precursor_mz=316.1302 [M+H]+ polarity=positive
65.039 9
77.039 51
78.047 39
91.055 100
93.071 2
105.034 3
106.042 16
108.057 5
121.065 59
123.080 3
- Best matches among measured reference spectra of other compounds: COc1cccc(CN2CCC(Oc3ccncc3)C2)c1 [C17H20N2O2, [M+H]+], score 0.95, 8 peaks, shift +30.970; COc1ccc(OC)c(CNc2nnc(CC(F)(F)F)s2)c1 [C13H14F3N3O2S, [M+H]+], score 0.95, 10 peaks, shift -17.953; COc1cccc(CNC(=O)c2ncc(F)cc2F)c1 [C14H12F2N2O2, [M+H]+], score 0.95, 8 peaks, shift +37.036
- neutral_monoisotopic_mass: 315.1219
- Elemental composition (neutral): C16H17N3O4
- Precursor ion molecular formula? C16H18N3O4+
- Fragmentation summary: 121.065 C8H9O+, 91.055 C7H7+, 77.039 C6H5+
- Notes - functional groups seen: methoxy; benzene ring; furan
- Identify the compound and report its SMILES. COc1ccc(OC)c(CNc2nnc(-c3ccoc3C)o2)c1
- Instrument: Bruker timsTOF Pro 2
- CE: 60 eV
- CCS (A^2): 175.6
